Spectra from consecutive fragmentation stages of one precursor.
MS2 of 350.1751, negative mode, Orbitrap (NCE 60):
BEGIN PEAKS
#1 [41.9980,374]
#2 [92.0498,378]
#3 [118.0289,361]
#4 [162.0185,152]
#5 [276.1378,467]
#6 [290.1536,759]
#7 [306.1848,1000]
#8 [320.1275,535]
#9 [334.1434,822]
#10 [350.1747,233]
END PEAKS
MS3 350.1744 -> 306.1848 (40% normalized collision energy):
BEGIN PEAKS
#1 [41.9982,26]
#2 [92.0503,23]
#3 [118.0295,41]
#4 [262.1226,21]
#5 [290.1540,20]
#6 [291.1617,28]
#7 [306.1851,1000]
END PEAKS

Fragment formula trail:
C22H24NO3- -(CO2)-> C21H24NO-
1. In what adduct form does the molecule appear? [M-H]-
2. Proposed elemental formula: C22H25NO3
3. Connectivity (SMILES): CC1(C)CCC(C)(C)c2cc(C(=O)Nc3ccc(C(=O)O)cc3)ccc21
